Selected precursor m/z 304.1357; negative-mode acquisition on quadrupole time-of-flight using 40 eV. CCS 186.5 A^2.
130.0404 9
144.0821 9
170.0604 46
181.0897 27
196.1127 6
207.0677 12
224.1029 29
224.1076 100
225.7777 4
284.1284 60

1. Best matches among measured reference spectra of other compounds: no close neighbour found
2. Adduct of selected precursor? [M-H]-
3. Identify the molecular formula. C17H20FNO3
4. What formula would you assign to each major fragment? 284.1284 C17H18NO3-; 224.1076 C15H14NO-; 170.0604 C11H8NO-
5. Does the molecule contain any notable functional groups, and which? amide, benzene ring, furan
6. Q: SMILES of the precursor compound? CCc1ccc2occ(C(=O)NC3(CF)CCOCC3)c2c1
